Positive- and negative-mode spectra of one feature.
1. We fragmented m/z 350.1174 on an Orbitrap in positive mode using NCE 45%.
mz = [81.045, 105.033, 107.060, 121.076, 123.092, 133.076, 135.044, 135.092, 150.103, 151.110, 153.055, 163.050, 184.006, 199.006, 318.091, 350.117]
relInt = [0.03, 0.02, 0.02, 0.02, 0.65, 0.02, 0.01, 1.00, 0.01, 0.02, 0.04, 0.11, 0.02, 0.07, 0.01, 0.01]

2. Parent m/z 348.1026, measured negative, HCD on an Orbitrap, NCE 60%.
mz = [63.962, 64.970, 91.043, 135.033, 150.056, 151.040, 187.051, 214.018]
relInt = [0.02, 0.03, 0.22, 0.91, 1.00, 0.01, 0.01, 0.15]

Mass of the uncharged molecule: 349.1101 from 350.1174 as [M+H]+; 349.1099 from 348.1026 as [M-H]-.
Empirical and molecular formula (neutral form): C16H19N3O4S
Annotate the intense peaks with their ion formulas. from the [M-H]- precursor, 214.018 C8H8NO4S-; 91.043 C6H5N-
Propose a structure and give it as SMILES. COC(=O)c1ccc(S(=O)(=O)NCc2cnn3c2CCCC3)cc1
